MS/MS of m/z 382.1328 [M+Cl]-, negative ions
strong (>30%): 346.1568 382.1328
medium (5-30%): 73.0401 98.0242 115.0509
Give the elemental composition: C18H22FN3O3. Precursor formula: C18H22ClFN3O3-. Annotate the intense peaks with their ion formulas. 346.1568 C18H21FN3O3-, 115.0509 C4H7N2O2-, 98.0242 C4H4NO2-. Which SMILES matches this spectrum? CC(=O)NC(Cc1c[nH]c2cc(F)ccc12)C(=O)N1CCC(CO)C1. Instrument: Orbitrap ID-X. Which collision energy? NCE 15/20/60 merged.
